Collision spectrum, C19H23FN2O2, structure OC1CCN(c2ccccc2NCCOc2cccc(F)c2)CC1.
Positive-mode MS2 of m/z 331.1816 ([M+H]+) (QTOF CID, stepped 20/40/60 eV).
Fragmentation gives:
mz,intensity,formula
118.053,6,C7H6N2+
119.061,22,C7H7N2+
131.061,6,C8H7N2+
132.069,12,C8H8N2+
133.077,32,C8H9N2+
145.076,8,C9H9N2+
146.084,7,C9H10N2+
147.092,13,C9H11N2+
159.092,6,C10H11N2+
161.108,6,C10H13N2+
173.108,18,
187.123,4,C12H15N2+
192.126,6,C11H16N2O+
271.124,7,C16H16FN2O+
313.171,5,C19H22FN2O+
331.182,100,C19H24FN2O2+
CCS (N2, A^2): 173.5
